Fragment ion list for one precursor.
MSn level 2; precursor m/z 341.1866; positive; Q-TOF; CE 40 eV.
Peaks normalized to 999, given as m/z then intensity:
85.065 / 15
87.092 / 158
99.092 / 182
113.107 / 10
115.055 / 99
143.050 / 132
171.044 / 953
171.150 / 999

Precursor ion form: [M+H]+. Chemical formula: C20H24N2O3. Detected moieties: amide, phenol, tertiary amine, benzene ring, piperazine. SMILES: O=C(c1ccc2ccccc2c1O)N1CCN(C2CCOCC2)CC1. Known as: 2-[4-(oxan-4-yl)piperazine-1-carbonyl]naphthalen-1-ol.
